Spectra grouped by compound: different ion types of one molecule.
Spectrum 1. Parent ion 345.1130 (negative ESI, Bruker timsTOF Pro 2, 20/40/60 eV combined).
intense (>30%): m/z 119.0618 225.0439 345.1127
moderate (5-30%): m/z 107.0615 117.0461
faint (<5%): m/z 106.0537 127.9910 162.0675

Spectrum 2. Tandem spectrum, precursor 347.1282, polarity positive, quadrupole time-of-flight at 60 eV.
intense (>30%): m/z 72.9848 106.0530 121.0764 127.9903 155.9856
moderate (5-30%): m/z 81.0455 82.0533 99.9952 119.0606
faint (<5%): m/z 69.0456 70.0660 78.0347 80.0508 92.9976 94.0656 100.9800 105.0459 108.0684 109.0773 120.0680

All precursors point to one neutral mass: 346.1203 from 345.1130 as [M-H]-, 346.1209 from 347.1282 as [M+H]+.
{"formula": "C17H19ClN4O2", "fragments": "from the [M+H]+ precursor, 155.9856 C6H3ClNO2+, 127.9903 C5H3ClNO+, 121.0764 C7H9N2+, 119.0606 C7H7N2+, 106.0530 C6H6N2+", "smiles": "O=C(c1cnc(OCC2CC2)c(Cl)c1)N1CCCC1c1ncc[nH]1"}
